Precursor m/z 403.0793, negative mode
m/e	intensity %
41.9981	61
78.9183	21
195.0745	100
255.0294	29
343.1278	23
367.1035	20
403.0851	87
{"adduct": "[M+Cl]-", "formula": "C17H25BrN2O2", "smiles": "Cc1cc(NC(=O)C(C)N2CCCC(C(C)O)C2)ccc1Br", "instrument": "Orbitrap ID-X", "collision_energy": "NCE 15/20/60 merged"}
